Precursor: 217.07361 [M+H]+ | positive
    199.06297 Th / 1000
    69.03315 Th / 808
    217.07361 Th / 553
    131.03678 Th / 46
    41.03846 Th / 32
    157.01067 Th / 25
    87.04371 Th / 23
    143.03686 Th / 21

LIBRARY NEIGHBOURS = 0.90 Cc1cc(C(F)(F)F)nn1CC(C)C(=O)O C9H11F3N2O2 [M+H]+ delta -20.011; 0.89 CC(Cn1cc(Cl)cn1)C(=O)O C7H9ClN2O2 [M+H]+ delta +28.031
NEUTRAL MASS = 216.0666
CANDIDATE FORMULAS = C8H13N2O3P (-0.2 ppm), C9H13ClN2O2 (-1.0 ppm), C7H9FN4O3 (+2.2 ppm), C4H14Cl2N6 (+2.9 ppm), C5H11F3N4S (+3.2 ppm)
FORMULA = C9H13ClN2O2
NEUTRAL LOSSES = H2O (water) to 199.06297
SMILES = Cc1nn(CC(C)C(=O)O)c(C)c1Cl
INSTRUMENT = Orbitrap ID-X
COLLISION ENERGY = NCE 20
